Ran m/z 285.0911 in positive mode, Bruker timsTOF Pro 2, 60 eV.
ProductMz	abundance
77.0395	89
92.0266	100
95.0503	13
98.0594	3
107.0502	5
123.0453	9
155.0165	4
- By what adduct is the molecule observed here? [M+H]+
- Based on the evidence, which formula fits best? C12H16N2O4S
- Report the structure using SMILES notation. COc1ccc(S(=O)(=O)N2CCNC(=O)CC2)cc1
